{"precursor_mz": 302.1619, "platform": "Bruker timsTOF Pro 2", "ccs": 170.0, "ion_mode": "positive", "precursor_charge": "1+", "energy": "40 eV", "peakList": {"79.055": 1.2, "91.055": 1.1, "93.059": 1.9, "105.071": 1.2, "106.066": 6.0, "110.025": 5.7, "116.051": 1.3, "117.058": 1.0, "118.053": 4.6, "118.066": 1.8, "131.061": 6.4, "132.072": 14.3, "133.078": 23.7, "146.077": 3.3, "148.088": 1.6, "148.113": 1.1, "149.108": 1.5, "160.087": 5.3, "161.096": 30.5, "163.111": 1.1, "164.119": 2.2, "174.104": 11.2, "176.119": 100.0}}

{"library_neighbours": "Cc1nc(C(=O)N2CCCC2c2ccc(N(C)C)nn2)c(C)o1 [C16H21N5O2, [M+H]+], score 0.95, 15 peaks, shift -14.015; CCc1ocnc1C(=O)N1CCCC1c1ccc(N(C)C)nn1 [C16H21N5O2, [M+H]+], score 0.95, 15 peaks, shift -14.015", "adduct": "[M+H]+", "neutral_mass": "301.1539", "candidate_formulas": "C15H19N5O2 (+2.5 ppm), C14H24ClN3O2 (-3.6 ppm), C10H25FN3O4P (-6.8 ppm), C10H19F4N5O (+6.8 ppm); 22 CHNOPSFCl formulas within 10 ppm", "formula": "C15H19N5O2", "smiles": "Cc1ocnc1C(=O)N1CCCC1c1ccc(N(C)C)nn1"}
